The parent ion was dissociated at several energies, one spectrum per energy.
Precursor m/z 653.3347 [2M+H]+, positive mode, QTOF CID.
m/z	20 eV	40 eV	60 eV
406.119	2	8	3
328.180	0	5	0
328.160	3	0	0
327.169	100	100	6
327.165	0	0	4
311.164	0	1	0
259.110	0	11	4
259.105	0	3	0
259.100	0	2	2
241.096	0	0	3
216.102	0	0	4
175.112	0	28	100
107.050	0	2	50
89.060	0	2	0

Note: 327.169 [C19H23N2O3+] is the top peak at low CE, replaced by 175.112 [C12H15O+] once the energy is high.
fragments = 327.169 C19H23N2O3+, 175.112 C12H15O+, 107.050 C7H7O+
formula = C19H22N2O3
smiles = Cc1cc(=O)c(C(=O)NCc2cccc(OC3CCCC3)c2)c[nH]1
name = N-{[3-(cyclopentyloxy)phenyl]methyl}-6-methyl-4-oxo-1,4-dihydropyridine-3-carboxamide
